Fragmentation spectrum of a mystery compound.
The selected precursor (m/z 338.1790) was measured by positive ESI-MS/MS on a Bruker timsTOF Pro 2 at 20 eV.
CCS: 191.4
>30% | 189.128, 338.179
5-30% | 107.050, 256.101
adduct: [M+H]+
precursor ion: C18H28NO3S+
fragments: 256.101 C12H18NO3S+; 189.128 C13H17O+; 107.050 C7H7O+
formula: C18H27NO3S
rdbe: 6
smiles: O=S1(=O)CCCC(NCc2cccc(OC3CCCCC3)c2)C1
